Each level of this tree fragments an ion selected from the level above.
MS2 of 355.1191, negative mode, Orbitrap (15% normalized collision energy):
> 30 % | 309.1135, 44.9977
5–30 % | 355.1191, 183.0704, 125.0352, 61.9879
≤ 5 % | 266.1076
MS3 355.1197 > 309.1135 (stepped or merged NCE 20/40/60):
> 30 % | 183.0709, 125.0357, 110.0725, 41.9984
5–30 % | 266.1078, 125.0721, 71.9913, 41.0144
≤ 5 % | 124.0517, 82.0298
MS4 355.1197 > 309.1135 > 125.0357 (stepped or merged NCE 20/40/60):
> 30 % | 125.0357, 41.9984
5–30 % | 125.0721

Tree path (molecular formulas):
C13H19N6O4S- -(CH2O2)-> C12H17N6O2S- -(C7H12N4S)-> C5H5N2O2-
Q: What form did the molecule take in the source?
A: [M+HCOO]-
Q: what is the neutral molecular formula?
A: C12H18N6O2S
Q: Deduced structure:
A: Cc1nsc(N2CCN(C(=O)C3(NC(N)=O)CC3)CC2)n1
